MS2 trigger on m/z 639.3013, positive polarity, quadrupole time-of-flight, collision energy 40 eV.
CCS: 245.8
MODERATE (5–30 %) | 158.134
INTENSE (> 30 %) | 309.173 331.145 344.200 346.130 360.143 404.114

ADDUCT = [2M+Na]+
FORMULA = C16H24N2O2S
FRAGMENTS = 331.145 C16H24N2NaO2S+
